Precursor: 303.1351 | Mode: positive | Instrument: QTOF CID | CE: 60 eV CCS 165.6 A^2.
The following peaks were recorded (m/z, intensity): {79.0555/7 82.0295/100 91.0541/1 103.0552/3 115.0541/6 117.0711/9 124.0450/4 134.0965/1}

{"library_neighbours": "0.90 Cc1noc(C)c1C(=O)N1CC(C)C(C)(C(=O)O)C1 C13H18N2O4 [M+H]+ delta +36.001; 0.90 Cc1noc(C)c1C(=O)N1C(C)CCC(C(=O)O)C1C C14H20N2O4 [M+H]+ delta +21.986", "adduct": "[M+H]+", "neutral_mass": "302.1267", "candidate_formulas": "C16H18N2O4 (+3.9 ppm), C13H22ClF3O2 (+5.9 ppm), C11H19ClN6O2 (+6.7 ppm), C13H22N2O4S (-7.3 ppm); 40 CHNOPSFCl formulas within 10 ppm", "formula": "C16H18N2O4", "fragments": "117.0711 C9H9+; 82.0295 C4H4NO+; 79.0555 C6H7+", "smiles": "O=C(NCC(C)(C(=O)O)c1ccccc1)c1c(C)noc1C"}
